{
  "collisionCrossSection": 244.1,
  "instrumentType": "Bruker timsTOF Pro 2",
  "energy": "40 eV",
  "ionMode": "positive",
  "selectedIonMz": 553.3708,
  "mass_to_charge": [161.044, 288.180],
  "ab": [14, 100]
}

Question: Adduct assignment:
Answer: [2M+Na]+
Question: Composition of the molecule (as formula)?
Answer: C13H23N5O
Question: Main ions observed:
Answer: 288.180 C13H23N5NaO+; 161.044 C5H6N4NaO+
Question: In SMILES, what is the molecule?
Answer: CC1(C)CC(N(CC)C(=O)NCc2ncn(C)n2)C1
